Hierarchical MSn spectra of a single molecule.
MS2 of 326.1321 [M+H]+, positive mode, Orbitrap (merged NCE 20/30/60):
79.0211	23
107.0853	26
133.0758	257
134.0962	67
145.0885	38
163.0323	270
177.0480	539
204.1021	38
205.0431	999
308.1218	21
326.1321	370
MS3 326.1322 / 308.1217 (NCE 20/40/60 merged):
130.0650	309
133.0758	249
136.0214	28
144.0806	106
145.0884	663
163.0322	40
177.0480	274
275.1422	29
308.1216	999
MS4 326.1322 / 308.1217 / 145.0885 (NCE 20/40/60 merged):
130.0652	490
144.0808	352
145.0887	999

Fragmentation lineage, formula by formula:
C18H20N3OS+, minus H2O gives C18H18N3S+, minus C8H7N2S gives C10H11N+
Formula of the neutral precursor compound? C18H19N3OS
Assigned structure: Cc1ccc2nc(SCC(=O)Nc3ccc(C)c(C)c3)[nH]c2c1
